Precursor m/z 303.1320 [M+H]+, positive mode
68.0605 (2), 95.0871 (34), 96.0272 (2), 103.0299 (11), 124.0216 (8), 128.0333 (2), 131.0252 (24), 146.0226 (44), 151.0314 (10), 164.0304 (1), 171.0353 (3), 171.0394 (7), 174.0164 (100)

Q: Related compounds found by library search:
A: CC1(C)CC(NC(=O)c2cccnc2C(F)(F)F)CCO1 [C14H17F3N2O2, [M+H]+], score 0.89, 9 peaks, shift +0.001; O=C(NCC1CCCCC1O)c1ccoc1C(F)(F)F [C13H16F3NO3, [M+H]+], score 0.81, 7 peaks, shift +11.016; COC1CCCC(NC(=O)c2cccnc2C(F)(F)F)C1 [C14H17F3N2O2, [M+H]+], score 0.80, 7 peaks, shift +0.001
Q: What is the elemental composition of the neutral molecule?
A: C14H17F3N2O2
Q: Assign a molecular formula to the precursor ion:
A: C14H18F3N2O2+
Q: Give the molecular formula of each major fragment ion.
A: 174.0164 C7H3F3NO+; 146.0226 C8H4NO2+; 95.0871 C7H11+
Q: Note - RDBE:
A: 6
Q: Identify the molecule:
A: N-(2-cyclopentyl-2-hydroxyethyl)-2-(trifluoromethyl)pyridine-3-carboxamide
Q: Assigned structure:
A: O=C(NCC(O)C1CCCC1)c1cccnc1C(F)(F)F
Q: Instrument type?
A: Bruker timsTOF Pro 2
Q: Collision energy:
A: 40 eV
Q: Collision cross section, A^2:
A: 243.7
